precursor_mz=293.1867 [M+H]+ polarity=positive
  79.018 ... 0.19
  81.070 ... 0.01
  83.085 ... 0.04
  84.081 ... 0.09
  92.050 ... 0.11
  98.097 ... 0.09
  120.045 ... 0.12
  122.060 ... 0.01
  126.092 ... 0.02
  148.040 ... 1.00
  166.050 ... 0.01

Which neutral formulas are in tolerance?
C13H25FN2O4 (-1.4 ppm), C16H24N2O3 (+2.5 ppm), C11H25ClN6O (+5.4 ppm), C14H21FN6 (-6.0 ppm), C10H25N6O2P (+6.0 ppm); 14 CHNOPSFCl formulas within 10 ppm
Deduce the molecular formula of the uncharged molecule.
C16H24N2O3
m/z 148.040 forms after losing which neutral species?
C8H19NO
Deduced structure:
CCOC(=O)c1[nH]c(C)c(C(=O)N2CCCC(C)C2)c1C
Instrument:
Bruker timsTOF Pro 2
CE:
60 eV
CCS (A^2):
172.8
